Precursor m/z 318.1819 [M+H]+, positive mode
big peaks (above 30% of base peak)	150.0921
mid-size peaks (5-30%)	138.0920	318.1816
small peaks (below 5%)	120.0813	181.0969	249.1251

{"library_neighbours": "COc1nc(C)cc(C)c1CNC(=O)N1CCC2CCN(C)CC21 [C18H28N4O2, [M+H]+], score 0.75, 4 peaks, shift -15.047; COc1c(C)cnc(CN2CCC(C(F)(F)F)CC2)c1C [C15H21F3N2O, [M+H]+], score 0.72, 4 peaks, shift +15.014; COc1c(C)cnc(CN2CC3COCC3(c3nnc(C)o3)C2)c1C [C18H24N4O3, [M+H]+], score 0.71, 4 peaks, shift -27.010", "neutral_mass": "317.1739", "candidate_formulas": "C17H23N3O3 (+2.2 ppm), C15H20FN7 (-5.7 ppm), C12H23F4N3O2 (+6.3 ppm); 22 CHNOPSFCl formulas within 10 ppm", "formula": "C17H23N3O3", "fragments": "150.0921 C9H12NO+; 138.0920 C8H12NO+; 120.0813 C8H10N+", "groups": "amide; lactam; methoxy; pyridine", "smiles": "COc1nc(C)cc(C)c1CNC(=O)C1CC(=O)N(C2CC2)C1", "name": "1-cyclopropyl-N-[(2-methoxy-4,6-dimethylpyridin-3-yl)methyl]-5-oxopyrrolidine-3-carboxamide", "instrument": "Bruker timsTOF Pro 2", "collision_energy": "20 eV", "ccs": "165.9"}
